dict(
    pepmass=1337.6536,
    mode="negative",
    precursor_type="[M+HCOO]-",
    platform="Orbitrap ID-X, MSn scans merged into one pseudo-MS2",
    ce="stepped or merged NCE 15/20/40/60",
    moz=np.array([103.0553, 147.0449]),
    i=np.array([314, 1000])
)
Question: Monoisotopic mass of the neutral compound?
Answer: 1292.6554
Question: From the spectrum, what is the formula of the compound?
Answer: C66H100O25
Question: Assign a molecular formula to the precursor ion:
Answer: C67H101O27-
Question: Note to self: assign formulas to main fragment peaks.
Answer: 147.0449 C9H7O2-; 103.0553 C8H7-
Question: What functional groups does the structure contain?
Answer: ester, ketone, alcohol, methoxy, glycoside, benzene ring, steroid-type tetracycle
Question: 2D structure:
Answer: COC1CC(OC2CCC3(C)C(CCC4C3C(OC(C)=O)C(OC(=O)C=Cc3ccccc3)C3(C)C(C(C)=O)CCC43O)C2)OC(C)C1OC1CC(OC)C(OC2CC(OC)C(OC3OC(C)C(OC4OC(CO)C(O)C(O)C4O)C(OC)C3O)C(C)O2)C(C)O1
